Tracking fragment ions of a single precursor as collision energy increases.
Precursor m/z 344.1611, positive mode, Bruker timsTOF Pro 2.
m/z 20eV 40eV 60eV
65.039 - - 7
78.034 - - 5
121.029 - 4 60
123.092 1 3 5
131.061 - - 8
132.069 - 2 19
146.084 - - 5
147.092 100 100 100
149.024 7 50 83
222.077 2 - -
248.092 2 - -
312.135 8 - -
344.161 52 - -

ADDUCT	[M+H]+
FRAGMENTS	149.024 C8H5O3+, 147.092 C9H11N2+, 132.069 C8H8N2+, 121.029 C7H5O2+
FORMULA	C18H21N3O4
SMILES	COC1CC(c2nc(C)c(C)[nH]2)N(C(=O)c2ccc3c(c2)OCO3)C1
